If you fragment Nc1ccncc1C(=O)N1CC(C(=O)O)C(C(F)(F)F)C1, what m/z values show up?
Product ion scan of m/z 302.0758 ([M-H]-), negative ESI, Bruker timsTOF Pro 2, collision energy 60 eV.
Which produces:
strong (>30%): 118.041 [C6H4N3-]
medium (5-30%): 146.036 [C7H4N3O-] 93.046 [C5H5N2-] 183.043
weak (<5%): 196.051 [C11H6N3O-]
